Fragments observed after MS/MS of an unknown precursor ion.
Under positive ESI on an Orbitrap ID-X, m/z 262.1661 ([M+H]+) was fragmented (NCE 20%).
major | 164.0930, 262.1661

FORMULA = C13H19N5O
SMILES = CCn1cnc2c(NC3CCC(O)CC3)ncnc21
